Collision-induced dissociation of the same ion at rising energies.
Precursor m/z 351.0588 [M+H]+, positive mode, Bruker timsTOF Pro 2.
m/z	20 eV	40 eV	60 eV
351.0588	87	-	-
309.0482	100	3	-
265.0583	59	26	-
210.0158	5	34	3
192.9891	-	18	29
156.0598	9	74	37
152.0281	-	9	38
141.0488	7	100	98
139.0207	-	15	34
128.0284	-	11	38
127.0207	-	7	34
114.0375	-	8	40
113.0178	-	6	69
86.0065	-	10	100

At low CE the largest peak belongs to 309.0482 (C12H13N4O2S2+); by high CE, 86.0065 (C3H4NS+) is largest.
Fragmentation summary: 309.0482 C12H13N4O2S2+; 265.0583 C11H13N4S2+; 141.0488 C6H9N2S+; 113.0178 C4H5N2S+; 86.0065 C3H4NS+. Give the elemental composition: C14H14N4O3S2. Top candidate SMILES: CCN(C(C)=O)c1nc(Cn2nc(-c3cccs3)oc2=O)cs1.
